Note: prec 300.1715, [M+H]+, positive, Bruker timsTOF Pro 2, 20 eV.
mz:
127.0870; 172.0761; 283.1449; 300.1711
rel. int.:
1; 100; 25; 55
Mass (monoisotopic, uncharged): 299.1634. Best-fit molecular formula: C17H21N3O2. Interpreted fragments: 283.1449 C17H19N2O2+; 172.0761 C11H10NO+. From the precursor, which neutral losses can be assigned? H3N (ammonia) to 283.1449. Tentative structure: CC1CN(C(=O)c2ccc(C(C)(C)C#N)cc2)CC1C(N)=O.
